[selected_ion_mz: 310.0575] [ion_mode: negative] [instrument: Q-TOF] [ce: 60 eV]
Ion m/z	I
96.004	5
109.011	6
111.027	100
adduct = [M-H]-
formula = C14H17NO3S2
smiles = Cc1cc(S(=O)(=O)NC(CO)c2ccccc2)c(C)s1
